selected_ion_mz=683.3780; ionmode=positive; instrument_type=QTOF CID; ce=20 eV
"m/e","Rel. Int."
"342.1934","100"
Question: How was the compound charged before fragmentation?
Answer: [2M+H]+
Question: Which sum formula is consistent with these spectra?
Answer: C18H23N5O2
Question: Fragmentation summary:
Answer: 342.1934 C18H24N5O2+
